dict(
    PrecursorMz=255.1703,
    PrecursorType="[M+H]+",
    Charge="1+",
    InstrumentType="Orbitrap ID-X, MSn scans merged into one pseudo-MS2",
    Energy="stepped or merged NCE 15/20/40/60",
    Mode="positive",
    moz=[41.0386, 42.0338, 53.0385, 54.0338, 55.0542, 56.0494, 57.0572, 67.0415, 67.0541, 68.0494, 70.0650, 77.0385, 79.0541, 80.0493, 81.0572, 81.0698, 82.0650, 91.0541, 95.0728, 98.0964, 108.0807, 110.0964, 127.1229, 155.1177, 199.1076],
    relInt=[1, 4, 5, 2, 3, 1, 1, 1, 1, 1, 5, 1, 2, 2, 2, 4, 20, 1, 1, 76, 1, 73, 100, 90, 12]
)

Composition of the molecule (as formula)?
C13H22N2O3
Precursor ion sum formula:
C13H23N2O3+
Which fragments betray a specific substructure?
70.0650 = pyrrolinium (proline/pyrrolidine immonium)
Give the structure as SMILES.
O=C(OC(C)(C)C)N1CCCCC12CCNC2=O
